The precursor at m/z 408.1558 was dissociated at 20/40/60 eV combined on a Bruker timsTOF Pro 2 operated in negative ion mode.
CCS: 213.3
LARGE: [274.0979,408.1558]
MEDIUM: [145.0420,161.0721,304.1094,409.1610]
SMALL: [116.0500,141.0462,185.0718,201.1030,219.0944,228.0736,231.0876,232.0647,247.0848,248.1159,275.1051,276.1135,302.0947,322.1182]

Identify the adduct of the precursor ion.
[M-H]-
Molecular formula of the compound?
C22H23N3O5
Annotated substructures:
carboxylic acid, amide, methoxy, benzene ring, pyrazole
Structure, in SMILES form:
COc1ccc(-c2nn(-c3ccccc3)cc2C(=O)N(C)CCC(=O)O)c(OC)c1
